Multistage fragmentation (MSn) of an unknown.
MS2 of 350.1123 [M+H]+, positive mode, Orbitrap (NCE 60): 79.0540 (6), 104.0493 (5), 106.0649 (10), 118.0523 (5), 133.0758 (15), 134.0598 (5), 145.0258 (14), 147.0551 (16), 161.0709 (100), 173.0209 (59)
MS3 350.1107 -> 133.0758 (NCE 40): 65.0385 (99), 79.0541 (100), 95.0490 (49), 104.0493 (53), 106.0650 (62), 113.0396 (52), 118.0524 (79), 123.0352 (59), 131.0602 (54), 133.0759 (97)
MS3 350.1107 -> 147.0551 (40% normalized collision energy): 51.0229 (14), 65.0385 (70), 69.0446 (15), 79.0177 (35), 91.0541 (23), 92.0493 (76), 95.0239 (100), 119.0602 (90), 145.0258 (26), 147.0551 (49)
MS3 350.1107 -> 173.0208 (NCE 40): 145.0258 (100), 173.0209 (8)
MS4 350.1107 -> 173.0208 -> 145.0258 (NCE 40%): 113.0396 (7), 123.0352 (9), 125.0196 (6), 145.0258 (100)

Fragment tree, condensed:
C17H15F3N3O2+ -(C9H6F3NO2)-> C8H9N2+
C17H15F3N3O2+ -(C9H8F3NO)-> C8H7N2O+
C17H15F3N3O2+ -(C9H11N3O)-> C8H4F3O+ -(CO)-> C7H4F3+
{"formula": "C17H14F3N3O2", "smiles": "Cn1nccc1-c1ccc(CNC(=O)c2ccccc2C(F)(F)F)o1"}
